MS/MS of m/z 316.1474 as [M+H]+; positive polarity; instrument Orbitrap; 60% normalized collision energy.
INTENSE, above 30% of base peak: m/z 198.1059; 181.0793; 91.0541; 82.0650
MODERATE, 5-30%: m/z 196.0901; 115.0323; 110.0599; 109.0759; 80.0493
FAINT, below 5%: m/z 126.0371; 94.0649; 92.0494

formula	C17H21N3OS
smiles	CCc1nnc(C2CCN(C(=O)Cc3ccccc3)CC2)s1
